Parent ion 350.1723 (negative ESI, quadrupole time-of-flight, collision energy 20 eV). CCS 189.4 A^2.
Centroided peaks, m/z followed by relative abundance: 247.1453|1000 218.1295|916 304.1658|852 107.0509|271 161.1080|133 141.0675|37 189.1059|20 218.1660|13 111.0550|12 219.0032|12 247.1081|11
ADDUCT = [M+HCOO]-
FORMULA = C16H23N3O3
NEUTRAL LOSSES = CH2O2 (formic acid from the adduct) to 304.1658
SMILES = CCC(Oc1ccccc1C)C(=O)N1CC(NC(=O)NC)C1
